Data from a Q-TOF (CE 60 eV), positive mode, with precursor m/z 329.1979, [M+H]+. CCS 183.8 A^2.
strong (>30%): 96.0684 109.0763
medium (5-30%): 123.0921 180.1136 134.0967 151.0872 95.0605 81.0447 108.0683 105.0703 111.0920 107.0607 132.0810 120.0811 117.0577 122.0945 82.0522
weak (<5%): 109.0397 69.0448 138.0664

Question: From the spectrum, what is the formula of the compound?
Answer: C18H24N4O2
Question: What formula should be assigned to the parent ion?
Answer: C18H25N4O2+
Question: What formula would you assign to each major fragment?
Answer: 123.0921 C7H11N2+; 109.0763 C6H9N2+; 96.0684 C5H8N2+
Question: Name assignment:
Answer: N-{[(2,6-dimethylphenyl)carbamoyl]methyl}-2-[2-(propan-2-yl)-1H-imidazol-1-yl]acetamide
Question: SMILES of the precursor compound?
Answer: Cc1cccc(C)c1NC(=O)CNC(=O)Cn1ccnc1C(C)C
